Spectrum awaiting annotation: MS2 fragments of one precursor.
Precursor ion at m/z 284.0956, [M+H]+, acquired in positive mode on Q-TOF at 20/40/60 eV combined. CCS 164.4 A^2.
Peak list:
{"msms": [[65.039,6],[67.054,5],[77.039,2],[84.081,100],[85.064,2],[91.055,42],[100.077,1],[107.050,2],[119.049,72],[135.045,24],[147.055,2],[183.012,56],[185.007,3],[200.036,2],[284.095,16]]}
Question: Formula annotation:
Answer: C13H17NO4S
Question: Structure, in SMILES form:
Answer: O=S(=O)(NCC1CCCO1)c1ccc2c(c1)CCO2
Question: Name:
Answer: N-[(oxolan-2-yl)methyl]-2,3-dihydro-1-benzofuran-5-sulfonamide
